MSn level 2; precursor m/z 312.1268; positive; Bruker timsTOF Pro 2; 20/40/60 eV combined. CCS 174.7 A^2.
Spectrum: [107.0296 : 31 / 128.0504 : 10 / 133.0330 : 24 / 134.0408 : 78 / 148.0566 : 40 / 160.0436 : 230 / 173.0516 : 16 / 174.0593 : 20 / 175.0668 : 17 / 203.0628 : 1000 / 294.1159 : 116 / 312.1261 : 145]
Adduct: [M+H]+
Formula: C16H14FN5O
Smiles: Cc1cc(C(=O)NCc2cnccn2)nn1-c1ccc(F)cc1
